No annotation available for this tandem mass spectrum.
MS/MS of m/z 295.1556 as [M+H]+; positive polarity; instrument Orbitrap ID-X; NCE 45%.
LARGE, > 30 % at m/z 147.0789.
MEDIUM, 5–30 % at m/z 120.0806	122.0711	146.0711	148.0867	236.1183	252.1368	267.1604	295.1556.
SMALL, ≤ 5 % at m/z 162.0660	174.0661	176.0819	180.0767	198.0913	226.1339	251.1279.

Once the [M+H]+ adduct is accounted for, M = 295.1556 - 1.0073 = 294.1483 Da.
My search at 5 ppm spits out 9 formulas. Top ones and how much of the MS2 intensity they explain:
C9H20ClFN8 -0.1 ppm, 46%
C17H18N4O +0.9 ppm, 97%
C14H19FN4O2 -3.0 ppm, 76%
Result: C17H18N4O explains the most MS/MS signal at +0.9 ppm, RDBE 11.
Taking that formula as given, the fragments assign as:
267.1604 C16H19N4+, loss of carbon monoxide (CO)
251.1279 C15H15N4+, loss of C2H4O
174.0661 C9H8N3O+, loss of C8H11N
148.0867 C8H10N3+, loss of C9H9NO
147.0789 C8H9N3+, loss of C9H10NO
146.0711 C8H8N3+, loss of C9H11NO
120.0806 C8H10N+, loss of C9H9N3O
Structure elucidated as Cc1cccc(N(C)C(=O)c2cc(C)nc3n[nH]c(C)c23)c1; its formula is C17H18N4O.
